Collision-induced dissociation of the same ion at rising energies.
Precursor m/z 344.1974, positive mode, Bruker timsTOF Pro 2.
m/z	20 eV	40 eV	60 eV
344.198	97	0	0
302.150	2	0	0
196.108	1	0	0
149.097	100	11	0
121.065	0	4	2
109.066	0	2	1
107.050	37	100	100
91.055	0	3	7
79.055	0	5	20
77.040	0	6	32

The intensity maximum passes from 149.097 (C10H13O+) at low energy to 107.050 (C7H7O+) at high energy.
- In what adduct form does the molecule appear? [M+H]+
- What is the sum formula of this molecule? C19H25N3O3
- What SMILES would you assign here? Cc1nnc(C23COCC2CN(Cc2ccccc2OC(C)C)C3)o1
